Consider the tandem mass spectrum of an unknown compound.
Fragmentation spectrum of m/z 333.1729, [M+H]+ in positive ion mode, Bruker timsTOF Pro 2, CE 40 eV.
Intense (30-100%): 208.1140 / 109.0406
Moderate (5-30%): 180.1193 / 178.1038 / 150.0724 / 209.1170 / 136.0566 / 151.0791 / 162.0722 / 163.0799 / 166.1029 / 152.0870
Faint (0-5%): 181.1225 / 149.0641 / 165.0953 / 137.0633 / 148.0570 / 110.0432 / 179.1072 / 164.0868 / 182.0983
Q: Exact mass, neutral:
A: 332.1649
Q: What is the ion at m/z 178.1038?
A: C11H13FN+
Q: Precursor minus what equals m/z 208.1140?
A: C5H7N3O
Q: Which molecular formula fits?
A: C17H21FN4O2
Q: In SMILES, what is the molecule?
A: Cc1[nH]ncc1C(=O)NC(C)c1cc(F)ccc1N1CCOCC1
